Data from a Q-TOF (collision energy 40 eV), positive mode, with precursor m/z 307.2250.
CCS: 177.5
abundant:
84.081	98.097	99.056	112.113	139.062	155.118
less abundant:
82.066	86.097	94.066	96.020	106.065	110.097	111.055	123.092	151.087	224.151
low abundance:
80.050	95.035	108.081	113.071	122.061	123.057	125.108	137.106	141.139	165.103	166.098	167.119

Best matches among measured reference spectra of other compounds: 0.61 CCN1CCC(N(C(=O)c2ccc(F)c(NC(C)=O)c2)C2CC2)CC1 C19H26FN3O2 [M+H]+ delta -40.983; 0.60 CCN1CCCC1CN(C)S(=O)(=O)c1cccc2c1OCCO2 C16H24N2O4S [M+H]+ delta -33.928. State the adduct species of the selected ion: [M+H]+. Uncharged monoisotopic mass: 306.2168. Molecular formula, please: C15H26N6O. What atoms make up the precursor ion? C15H27N6O+. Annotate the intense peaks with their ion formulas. 155.118 C8H15N2O+; 139.062 C5H7N4O+; 112.113 C7H14N+; 111.055 C5H7N2O+; 99.056 C4H7N2O+; 98.097 C6H12N+; 86.097 C5H12N+; 84.081 C5H10N+. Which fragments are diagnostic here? 84.081 = tetrahydropyridinium (piperidine type). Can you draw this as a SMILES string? CC1CCN(CCNC(=O)c2cnnn2C2CCNCC2)C1.
